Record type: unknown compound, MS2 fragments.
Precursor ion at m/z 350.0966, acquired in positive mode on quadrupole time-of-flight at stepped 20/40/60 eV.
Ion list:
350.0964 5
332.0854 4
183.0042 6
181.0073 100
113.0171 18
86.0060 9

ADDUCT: [M+H]+
NEUTRAL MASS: 349.0885
PRECURSOR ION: C19H16N3O2S+
FRAGMENTS: 332.0854 C19H14N3OS+, 181.0073 C7H5N2O2S+, 113.0171 C4H5N2S+
NEUTRAL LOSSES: H2O (water) to 332.0854
FORMULA: C19H15N3O2S
RDBE: 14
GROUPS: amide, thioether, benzene ring, pyrimidine
SMILES: O=C(Nc1ccccc1-c1ccccc1)c1cnc2n(c1=O)CCS2
NAME: N-{[1,1'-biphenyl]-2-yl}-5-oxo-2H,3H,5H-[1,3]thiazolo[3,2-a]pyrimidine-6-carboxamide
